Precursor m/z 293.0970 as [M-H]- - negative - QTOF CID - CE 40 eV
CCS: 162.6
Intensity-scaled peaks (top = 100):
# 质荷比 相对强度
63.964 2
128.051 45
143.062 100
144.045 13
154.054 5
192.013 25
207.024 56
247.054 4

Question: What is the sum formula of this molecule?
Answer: C14H18N2O3S
Question: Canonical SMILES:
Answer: CCC(CCO)NS(=O)(=O)c1cccc2ncccc12
